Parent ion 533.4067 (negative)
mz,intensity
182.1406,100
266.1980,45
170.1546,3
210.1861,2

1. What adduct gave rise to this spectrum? [2M-H]-
2. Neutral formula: C13H25N5O
3. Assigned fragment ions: 266.1980 C13H24N5O-; 182.1406 C8H16N5-; 170.1546 C10H20NO-
4. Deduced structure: CC(C)CC(=O)N(CCc1nn[nH]n1)CC(C)(C)C
5. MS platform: Bruker timsTOF Pro 2
6. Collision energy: 60 eV
7. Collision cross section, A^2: 252.4
